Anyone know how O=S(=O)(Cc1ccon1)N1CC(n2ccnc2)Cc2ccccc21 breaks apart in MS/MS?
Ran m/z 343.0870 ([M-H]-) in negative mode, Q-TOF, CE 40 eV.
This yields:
Large [over 30%] | 67.0303 [C3H3N2-] / 198.1033 [C12H12N3-]
Medium [5 to 30%] | 199.1114
Small [up to 5%] | 68.0267 / 80.0138 [C4H2NO-] / 108.0480 / 128.0520 [C9H6N-]
CCS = 171.9
